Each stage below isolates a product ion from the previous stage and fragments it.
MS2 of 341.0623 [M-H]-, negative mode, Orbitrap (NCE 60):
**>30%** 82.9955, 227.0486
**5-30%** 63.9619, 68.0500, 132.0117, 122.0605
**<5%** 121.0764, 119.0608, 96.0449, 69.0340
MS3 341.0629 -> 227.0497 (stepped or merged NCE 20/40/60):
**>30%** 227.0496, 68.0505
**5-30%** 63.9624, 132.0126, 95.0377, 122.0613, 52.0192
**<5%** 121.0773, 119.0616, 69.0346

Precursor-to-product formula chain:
C14H17N2O4S2- -(C5H6OS)-> C9H11N2O3S-
1. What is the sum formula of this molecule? C14H18N2O4S2
2. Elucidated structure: Cc1noc(C)c1S(=O)(=O)NC1(c2cccs2)CCOCC1
